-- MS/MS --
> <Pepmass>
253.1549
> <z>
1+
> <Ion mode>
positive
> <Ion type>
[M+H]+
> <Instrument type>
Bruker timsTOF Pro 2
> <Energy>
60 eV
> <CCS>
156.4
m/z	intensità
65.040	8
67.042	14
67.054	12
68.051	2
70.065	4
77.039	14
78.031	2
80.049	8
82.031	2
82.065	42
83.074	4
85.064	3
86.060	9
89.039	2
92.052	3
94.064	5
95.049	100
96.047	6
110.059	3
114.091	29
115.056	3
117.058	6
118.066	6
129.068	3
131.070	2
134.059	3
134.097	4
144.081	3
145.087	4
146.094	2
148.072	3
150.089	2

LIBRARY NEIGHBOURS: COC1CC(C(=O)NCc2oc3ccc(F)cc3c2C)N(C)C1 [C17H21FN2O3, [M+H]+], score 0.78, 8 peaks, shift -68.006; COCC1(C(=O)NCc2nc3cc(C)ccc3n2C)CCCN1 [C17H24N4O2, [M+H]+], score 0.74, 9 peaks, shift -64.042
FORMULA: C13H20N2O3
FRAGMENTS: 114.091 C6H12NO+, 95.049 C6H7O+, 82.065 C5H8N+, 77.039 C6H5+, 67.042 C4H5N+
NAME: 2-(methoxymethyl)-1-[(3-methylfuran-2-yl)methyl]pyrrolidine-2-carboxamide
SMILES: COCC1(C(N)=O)CCCN1Cc1occc1C
